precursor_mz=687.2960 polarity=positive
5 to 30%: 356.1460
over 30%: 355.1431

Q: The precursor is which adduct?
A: [2M+Na]+
Q: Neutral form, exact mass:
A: 332.1536
Q: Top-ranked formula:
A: C18H21FN2O3
Q: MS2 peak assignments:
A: 355.1431 C18H21FN2NaO3+
Q: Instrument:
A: Bruker timsTOF Pro 2
Q: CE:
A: 40 eV
Q: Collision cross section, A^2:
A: 269.9
